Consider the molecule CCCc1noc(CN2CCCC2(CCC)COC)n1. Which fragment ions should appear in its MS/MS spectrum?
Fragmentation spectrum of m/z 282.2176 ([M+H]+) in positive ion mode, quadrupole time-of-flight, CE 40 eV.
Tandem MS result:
- LARGE (30-100%): 128.1076,138.1284,170.1546
- MEDIUM (5-30%): 70.0653,85.0644,96.0809,107.0858,109.0888,109.1012,110.0965,113.0963,140.1439
- SMALL (0-5%): 67.0544,79.0545,81.0695,95.0854
